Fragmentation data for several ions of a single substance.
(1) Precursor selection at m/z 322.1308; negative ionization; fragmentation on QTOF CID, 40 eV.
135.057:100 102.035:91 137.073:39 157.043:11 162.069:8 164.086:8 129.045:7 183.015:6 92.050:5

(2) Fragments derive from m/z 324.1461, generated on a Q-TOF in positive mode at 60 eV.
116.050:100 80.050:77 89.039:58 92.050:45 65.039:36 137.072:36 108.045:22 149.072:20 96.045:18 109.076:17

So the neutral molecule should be 323.1381 from 322.1308 as [M-H]-, 323.1388 from 324.1461 as [M+H]+.
formula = C17H17N5O2
fragments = from the [M+H]+ precursor, 149.072 C8H9N2O+, 137.072 C7H9N2O+, 116.050 C8H6N+, 108.045 C6H6NO+, 89.039 C7H5+
smiles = Cn1cnc2c(c1=O)CCN(C(=O)NCc1ccc(C#N)cc1)C2
